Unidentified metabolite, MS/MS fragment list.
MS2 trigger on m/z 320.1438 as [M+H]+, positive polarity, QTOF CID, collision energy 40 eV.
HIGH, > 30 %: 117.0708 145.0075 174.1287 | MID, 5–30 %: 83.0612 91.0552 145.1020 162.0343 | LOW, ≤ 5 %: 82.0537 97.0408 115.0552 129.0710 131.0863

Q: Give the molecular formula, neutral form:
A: C16H21N3O2S
Q: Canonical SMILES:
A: n1cc(S(=O)(=O)N2CC(C)(C)CC2c2ccccc2)cn1C
